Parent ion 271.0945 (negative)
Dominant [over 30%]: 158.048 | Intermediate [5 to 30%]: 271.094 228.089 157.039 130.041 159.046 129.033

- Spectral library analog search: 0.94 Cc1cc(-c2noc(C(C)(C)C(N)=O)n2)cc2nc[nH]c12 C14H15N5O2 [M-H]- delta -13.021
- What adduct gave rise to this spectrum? [M-H]-
- Possible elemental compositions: C12H12N6O2 (-1.5 ppm), C7H13ClN10 (+1.7 ppm), C11H22ClFO2S (+1.7 ppm), C14H15F3O2 (-2.3 ppm), C11H16F4O3 (-6.5 ppm); 30 CHNOPSFCl formulas within 10 ppm
- Which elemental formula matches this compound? C12H12N6O2
- So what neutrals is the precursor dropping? CHNO (isocyanic acid) to 228.089
- Unsaturation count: 10
- Connectivity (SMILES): CC(C)(C(N)=O)c1nc(-c2ccc3[nH]nnc3c2)no1
- Instrument: Bruker timsTOF Pro 2
- Collision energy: 20 eV
- Collision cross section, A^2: 177.4
